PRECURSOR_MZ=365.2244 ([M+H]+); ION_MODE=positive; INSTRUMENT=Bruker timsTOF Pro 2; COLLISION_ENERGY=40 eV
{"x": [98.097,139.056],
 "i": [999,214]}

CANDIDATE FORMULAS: C20H29FN2O3 (+2.5 ppm), C10H27F3N8O3 (+3.6 ppm), C25H29FO (-8.6 ppm), C16H25FN8O (+9.9 ppm); 35 CHNOPSFCl formulas within 10 ppm
FORMULA: C20H29FN2O3
FRAGMENTS: 139.056 C8H8FO+; 98.097 C6H12N+
SMILES: c1cc(OC)c(F)cc1CCC(=O)N1CCC(CN2CCOCC2)CC1
NAME: 3-(3-fluoro-4-methoxyphenyl)-1-{4-[(morpholin-4-yl)methyl]piperidin-1-yl}propan-1-one
